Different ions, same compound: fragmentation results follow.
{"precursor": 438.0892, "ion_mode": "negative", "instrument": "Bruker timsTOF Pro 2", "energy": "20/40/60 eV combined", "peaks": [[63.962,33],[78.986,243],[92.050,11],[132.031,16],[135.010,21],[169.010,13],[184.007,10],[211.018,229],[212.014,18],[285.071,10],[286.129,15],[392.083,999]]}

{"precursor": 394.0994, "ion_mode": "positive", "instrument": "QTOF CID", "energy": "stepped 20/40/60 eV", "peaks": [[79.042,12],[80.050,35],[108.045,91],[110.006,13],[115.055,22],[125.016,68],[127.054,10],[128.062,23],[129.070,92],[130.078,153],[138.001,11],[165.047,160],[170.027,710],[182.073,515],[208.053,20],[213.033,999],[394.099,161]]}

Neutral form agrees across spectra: 393.0910 from 438.0892 as [M+HCOO]-, 393.0921 from 394.0994 as [M+H]+.
{"formula": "C18H20ClN3O3S", "fragments": "from the [M+HCOO]- precursor, 392.083 C18H19ClN3O3S-, 211.018 C8H7N2O3S-, 78.986 CH3O2S-, 63.962 O2S-", "smiles": "C(=O)(NCc1ncccc1S(C)(=O)=O)N1CCC(c2cccc(Cl)c2)C1"}
